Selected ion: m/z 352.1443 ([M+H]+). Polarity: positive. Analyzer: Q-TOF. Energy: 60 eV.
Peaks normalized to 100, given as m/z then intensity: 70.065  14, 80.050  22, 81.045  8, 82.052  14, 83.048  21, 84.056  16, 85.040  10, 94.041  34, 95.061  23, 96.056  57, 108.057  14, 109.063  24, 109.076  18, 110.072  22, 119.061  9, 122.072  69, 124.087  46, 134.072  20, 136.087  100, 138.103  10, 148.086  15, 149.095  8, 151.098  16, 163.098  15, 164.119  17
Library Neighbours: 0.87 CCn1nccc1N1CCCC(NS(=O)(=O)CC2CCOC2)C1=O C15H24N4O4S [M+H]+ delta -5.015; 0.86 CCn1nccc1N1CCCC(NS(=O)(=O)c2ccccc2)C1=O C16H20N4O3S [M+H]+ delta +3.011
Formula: C15H21N5O3S
Smiles: CCn1nccc1N1CCCC(NS(=O)(=O)CC2(C#N)CC2)C1=O
